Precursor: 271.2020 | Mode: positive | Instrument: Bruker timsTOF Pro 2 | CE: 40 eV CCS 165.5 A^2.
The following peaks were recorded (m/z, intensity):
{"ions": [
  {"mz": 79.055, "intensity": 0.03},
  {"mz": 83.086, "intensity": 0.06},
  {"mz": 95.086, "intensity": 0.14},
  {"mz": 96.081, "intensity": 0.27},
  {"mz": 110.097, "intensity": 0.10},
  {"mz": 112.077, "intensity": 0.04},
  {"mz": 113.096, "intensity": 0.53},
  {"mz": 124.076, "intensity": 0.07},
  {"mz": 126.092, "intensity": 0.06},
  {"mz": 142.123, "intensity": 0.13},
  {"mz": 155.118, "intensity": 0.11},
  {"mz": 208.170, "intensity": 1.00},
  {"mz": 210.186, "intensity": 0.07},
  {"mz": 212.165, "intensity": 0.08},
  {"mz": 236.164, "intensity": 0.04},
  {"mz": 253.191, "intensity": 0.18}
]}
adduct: [M+H]+
formula: C14H26N2O3
groups: amide, alcohol, tertiary amine, piperidine
smiles: NC(=O)CC1(O)CCCN(CCC2CCOCC2)C1
